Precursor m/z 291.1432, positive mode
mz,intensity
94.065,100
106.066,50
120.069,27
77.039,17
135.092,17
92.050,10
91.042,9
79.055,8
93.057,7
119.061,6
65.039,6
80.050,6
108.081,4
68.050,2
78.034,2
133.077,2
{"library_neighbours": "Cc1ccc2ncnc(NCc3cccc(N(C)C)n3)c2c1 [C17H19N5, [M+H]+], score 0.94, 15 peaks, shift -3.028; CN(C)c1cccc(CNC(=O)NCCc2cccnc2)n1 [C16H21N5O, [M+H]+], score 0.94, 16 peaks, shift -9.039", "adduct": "[M+H]+", "formula": "C12H17F3N4O", "fragments": "120.069 C7H8N2+; 106.066 C7H8N+; 94.065 C6H8N+", "smiles": "CN(C)c1cccc(CNC(=O)NCCC(F)(F)F)n1", "name": "1-{[6-(dimethylamino)pyridin-2-yl]methyl}-3-(3,3,3-trifluoropropyl)urea", "instrument": "Bruker timsTOF Pro 2", "collision_energy": "60 eV", "ccs": "159.4"}
